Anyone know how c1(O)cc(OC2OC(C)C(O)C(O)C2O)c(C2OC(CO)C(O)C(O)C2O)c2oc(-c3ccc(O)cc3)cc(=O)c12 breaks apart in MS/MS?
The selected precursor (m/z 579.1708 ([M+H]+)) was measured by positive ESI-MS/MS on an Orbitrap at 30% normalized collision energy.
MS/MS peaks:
dominant, over 30%:
381.097 [C21H17O7+]; 337.071 [C19H13O6+]; 313.071 [C17H13O6+]
intermediate, 5 to 30%:
363.086 [C21H15O6+]; 399.108 [C21H19O8+]; 283.061 [C16H11O5+]; 417.118 [C21H21O9+]
minor, up to 5%:
295.060 [C17H11O5+]
